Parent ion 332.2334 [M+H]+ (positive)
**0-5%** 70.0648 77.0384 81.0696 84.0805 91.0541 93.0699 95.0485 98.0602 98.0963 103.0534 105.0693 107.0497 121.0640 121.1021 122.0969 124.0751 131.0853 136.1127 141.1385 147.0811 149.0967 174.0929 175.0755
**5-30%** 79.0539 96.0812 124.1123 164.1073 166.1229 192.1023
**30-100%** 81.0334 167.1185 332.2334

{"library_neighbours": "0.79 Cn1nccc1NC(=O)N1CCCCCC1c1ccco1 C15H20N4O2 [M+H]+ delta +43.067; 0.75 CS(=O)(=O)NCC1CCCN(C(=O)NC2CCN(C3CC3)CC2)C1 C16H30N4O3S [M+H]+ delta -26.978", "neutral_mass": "331.2260", "candidate_formulas": "C19H29N3O2 (+0.4 ppm), C12H29N9S (-1.6 ppm), C9H27F2N9O2 (+1.6 ppm), C14H30ClN7 (+3.0 ppm), C16H33N3O2S (-9.7 ppm); 12 CHNOPSFCl formulas within 10 ppm", "formula": "C19H29N3O2", "smiles": "O=C(NC1CCN(C2CC2)CC1)N1CCCCCC1c1ccco1", "instrument": "Bruker timsTOF Pro 2", "collision_energy": "stepped 20/40/60 eV", "ccs": "179.7"}
